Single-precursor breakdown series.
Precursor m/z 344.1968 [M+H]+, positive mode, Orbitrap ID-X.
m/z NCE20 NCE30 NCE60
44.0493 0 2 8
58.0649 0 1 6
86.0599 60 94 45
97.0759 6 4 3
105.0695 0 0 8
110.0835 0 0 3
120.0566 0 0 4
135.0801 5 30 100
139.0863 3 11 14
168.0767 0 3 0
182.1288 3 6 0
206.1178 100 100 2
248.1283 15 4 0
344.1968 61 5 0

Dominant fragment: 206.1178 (C12H16NO2+) at low energy, 135.0801 (C9H11O+) at high energy.
FRAGMENTS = 248.1283 C14H18NO3+, 206.1178 C12H16NO2+, 139.0863 C7H11N2O+, 135.0801 C9H11O+, 86.0599 C4H8NO+
FORMULA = C19H25N3O3
SMILES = COc1cc(CC(=O)N2CCOCC2c2c(C)n[nH]c2C)ccc1C
NAME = 1-[3-(3,5-dimethyl-1H-pyrazol-4-yl)morpholin-4-yl]-2-(3-methoxy-4-methylphenyl)ethan-1-one
